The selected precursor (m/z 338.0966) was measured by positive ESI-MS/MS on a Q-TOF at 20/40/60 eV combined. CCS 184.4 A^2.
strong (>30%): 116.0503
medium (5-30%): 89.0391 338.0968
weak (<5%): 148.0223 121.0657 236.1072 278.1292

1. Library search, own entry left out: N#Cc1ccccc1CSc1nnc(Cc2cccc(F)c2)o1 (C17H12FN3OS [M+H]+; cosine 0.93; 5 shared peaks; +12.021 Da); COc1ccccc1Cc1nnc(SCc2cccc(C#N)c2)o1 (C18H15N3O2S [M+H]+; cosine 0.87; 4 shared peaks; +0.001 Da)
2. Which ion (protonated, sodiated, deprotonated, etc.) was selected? [M+H]+
3. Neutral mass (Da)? 337.0885
4. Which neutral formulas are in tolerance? C15H13F6NO (-2.4 ppm), C18H15N3O2S (+2.4 ppm), C15H17Cl2N5 (+9.6 ppm); 86 CHNOPSFCl formulas within 10 ppm
5. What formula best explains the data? C18H15N3O2S
6. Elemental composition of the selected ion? C18H16N3O2S+
7. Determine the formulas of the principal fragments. 148.0223 C8H6NS+, 121.0657 C8H9O+, 116.0503 C8H6N+, 89.0391 C7H5+
8. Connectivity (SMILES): COc1cccc(Cc2nnc(SCc3ccc(C#N)cc3)o2)c1
